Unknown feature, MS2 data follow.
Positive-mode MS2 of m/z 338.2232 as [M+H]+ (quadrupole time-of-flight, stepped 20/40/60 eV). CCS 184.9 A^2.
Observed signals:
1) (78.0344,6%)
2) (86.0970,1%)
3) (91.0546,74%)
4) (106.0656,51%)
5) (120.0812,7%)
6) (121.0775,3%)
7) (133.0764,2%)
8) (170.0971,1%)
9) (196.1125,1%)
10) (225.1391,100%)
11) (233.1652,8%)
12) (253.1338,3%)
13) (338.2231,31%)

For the [M+H]+ case the neutral comes to 338.2232 - 1.0073 = 337.2159 Da.
Elemental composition C21H27N3O (+1.5 ppm, RDBE 10), picked from 17 formulas within 10 ppm.
Assigned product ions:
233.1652 C14H21N2O+, loss of C7H7N
225.1391 C15H17N2+, loss of C6H11NO
120.0812 C8H10N+, loss of C13H18N2O
106.0656 C7H8N+, loss of C14H20N2O
91.0546 C7H7+, loss of C14H21N3O; benzyl/tropylium
Which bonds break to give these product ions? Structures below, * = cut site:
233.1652 *N(CC(=O)NC1CCCC1)Cc1ccccc1
225.1391 *CN(Cc1ccccc1)C(C)c1ccccn1
120.0812 *CN(*)Cc1ccccc1
106.0656 *C(C)c1ccccn1
Verdict: CC(c1ccccn1)N(CC(=O)NC1CCCC1)Cc1ccccc1 (formula C21H27N3O).
